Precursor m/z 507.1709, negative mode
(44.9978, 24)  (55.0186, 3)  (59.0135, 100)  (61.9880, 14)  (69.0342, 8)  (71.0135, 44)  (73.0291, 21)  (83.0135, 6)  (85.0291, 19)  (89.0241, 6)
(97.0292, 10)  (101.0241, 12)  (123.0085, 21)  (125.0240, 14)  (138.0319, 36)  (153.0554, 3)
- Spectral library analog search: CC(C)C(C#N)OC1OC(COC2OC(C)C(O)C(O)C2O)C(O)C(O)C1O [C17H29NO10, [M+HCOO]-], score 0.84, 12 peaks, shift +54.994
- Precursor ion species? [M+HCOO]-
- Candidate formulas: C21H29ClF2N2O5 (-1.3 ppm), C26H19FN8 (+2.2 ppm), C20H30O12 (-2.2 ppm), C21H35Cl2F3OS (-2.3 ppm), C16H31N8O2PS2 (-4.8 ppm); 129 CHNOPSFCl formulas within 5 ppm
- Elemental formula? C20H30O12
- Determine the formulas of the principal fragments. 138.0319 C7H6O3-; 71.0135 C3H3O2-; 59.0135 C2H3O2-
- Class-specific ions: 59.0135 = acetate or sugar cross-ring ion
- Which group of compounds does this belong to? Carbohydrates and carbohydrate conjugates
- Functional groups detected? alcohol, methoxy, glycoside, benzene ring
- Annotated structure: COc1cc(OC2OC(COC3OC(C)C(O)C(O)C3O)C(O)C(O)C2O)ccc1OC
- Instrument: Orbitrap ID-X
- Collision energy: NCE 60%
